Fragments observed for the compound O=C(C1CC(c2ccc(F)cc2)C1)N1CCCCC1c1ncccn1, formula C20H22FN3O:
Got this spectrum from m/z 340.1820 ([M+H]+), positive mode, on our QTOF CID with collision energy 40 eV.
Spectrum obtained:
81.046  221
84.082  285 = C5H10N+
109.045  335 = C7H6F+
129.070  63 = C10H9+
134.053  49 = C9H7F+
149.077  584 = C10H10F+
162.103  42
164.119  999
